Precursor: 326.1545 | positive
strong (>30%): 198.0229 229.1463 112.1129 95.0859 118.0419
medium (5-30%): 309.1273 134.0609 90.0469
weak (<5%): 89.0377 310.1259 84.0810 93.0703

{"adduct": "[M+H]+", "formula": "C15H23N3O3S", "smiles": "CC(N)C1CCCCN1C(=O)c1cccc(CS(N)(=O)=O)c1", "instrument": "Bruker timsTOF Pro 2", "collision_energy": "40 eV", "ccs": "182.9"}
